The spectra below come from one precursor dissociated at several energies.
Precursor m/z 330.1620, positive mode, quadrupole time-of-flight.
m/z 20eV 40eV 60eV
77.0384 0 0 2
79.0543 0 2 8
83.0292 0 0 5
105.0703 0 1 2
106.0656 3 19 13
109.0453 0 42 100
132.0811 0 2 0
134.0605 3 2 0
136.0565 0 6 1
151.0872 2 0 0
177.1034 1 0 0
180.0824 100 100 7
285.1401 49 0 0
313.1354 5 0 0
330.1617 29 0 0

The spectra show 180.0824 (C10H11FNO+) as the strongest signal at low energy, with 109.0453 (C7H6F+) taking its place at high energy.
Precursor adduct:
[M+H]+
Formula:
C18H20FN3O2
Give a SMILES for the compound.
NC(=O)C(NCCNC(=O)Cc1cccc(F)c1)c1ccccc1
